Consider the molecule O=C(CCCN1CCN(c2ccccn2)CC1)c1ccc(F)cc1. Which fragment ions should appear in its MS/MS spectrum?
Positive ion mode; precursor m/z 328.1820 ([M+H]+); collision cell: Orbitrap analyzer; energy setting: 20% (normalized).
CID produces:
(121.0760, 0.693) C7H9N2+
(123.0242, 0.028) C7H4FO+
(147.0917, 0.164) C9H11N2+
(149.1074, 0.023) C9H13N2+
(164.1182, 0.024) C9H14N3+
(165.0711, 1.000) C10H10FO+
(328.1820, 0.675) C19H23FN3O+
